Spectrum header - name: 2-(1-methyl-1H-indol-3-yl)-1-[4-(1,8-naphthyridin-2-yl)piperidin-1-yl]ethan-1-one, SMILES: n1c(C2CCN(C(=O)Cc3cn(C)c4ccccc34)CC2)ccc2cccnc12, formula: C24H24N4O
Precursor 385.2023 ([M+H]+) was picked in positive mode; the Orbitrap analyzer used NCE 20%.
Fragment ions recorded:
(144.081,10) <C10H10N+> / (172.076,5) <C11H10NO+> / (214.134,35) <C13H16N3+> / (385.202,100) <C24H25N4O+>
